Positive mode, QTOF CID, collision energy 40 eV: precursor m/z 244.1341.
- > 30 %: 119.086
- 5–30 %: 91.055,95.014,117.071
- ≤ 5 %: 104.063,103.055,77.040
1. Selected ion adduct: [M+H]+
2. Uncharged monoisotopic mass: 243.1259
3. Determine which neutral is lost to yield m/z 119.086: C6H7NO2
4. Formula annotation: C15H17NO2
5. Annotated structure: Cc1ccc(CN(C)C(=O)c2ccco2)c(C)c1
